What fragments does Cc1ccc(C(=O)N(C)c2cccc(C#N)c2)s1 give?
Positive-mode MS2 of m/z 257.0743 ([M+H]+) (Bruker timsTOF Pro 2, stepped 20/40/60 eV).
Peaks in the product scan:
strong (>30%): 125.006 [C6H5OS+]
medium (5-30%): 159.056 [C9H7N2O+] 257.075 [C14H13N2OS+] 131.061 [C8H7N2+] 97.011 [C5H5S+]
weak (<5%): 102.034 [C7H4N+] 104.049 [C7H6N+]
